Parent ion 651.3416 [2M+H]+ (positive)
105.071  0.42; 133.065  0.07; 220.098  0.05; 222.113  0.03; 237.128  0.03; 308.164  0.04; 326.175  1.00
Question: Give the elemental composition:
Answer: C20H23NO3
Question: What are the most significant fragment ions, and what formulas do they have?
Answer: 326.175 C20H24NO3+, 308.164 C20H22NO2+, 220.098 C12H14NO3+, 133.065 C9H9O+, 105.071 C8H9+
Question: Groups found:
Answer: amide; alcohol; benzene ring
Question: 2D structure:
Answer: Cc1ccc(CN(CCO)C(=O)C2OCCc3ccccc32)cc1
Question: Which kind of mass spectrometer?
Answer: Bruker timsTOF Pro 2
Question: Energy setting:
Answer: stepped 20/40/60 eV
Question: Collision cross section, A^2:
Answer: 251.1
